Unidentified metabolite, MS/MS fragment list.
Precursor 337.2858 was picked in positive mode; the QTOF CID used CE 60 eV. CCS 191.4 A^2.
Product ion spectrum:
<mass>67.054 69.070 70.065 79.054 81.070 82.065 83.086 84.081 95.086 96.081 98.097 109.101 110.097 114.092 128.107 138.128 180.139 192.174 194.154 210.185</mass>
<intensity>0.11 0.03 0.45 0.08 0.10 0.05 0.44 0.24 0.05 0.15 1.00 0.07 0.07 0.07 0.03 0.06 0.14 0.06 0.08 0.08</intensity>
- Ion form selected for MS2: [M+H]+
- Formula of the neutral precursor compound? C20H36N2O2
- Which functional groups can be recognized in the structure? amide, alcohol, tertiary amine, piperidine
- In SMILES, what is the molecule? O=C(CC1CCCC1)NC1CCN(CC(O)C2CCCCC2)CC1
